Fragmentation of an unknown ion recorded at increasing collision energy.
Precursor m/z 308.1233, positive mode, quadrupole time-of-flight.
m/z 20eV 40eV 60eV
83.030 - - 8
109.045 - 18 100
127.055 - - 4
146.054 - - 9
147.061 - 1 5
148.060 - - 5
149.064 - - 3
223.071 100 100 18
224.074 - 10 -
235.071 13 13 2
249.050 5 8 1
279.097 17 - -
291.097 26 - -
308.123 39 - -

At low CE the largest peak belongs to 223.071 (C11H12FN2S+); by high CE, 109.045 (C7H6F+) is largest.
1. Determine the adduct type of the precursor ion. [M+H]+
2. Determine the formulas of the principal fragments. 291.097 C15H16FN2OS+; 279.097 C14H16FN2OS+; 235.071 C12H12FN2S+; 223.071 C11H12FN2S+; 109.045 C7H6F+
3. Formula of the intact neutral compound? C15H18FN3OS
4. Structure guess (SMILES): Cc1nc(NC(=O)C(C)CN)sc1Cc1ccc(F)cc1
5. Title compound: 3-amino-N-{5-[(4-fluorophenyl)methyl]-4-methyl-1,3-thiazol-2-yl}-2-methylpropanamide
